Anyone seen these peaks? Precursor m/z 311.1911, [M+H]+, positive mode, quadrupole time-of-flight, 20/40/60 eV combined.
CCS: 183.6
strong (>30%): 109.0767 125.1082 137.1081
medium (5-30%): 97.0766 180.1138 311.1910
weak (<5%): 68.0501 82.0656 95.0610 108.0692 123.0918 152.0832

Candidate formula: C15H26N4OS. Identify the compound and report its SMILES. CCn1nc(C)c(CNC(=O)NC2CCC(SC)C2)c1C.
